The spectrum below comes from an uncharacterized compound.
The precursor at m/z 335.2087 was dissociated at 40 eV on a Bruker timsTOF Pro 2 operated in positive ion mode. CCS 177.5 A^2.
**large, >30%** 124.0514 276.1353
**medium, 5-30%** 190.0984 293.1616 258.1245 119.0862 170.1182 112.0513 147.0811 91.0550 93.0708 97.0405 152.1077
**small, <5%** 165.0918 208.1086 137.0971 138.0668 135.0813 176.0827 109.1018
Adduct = [M+H]+
Formula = C17H26N4O3
Smiles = CC(C)Oc1nccnc1N1CCC(C2OCCC2C(N)=O)CC1
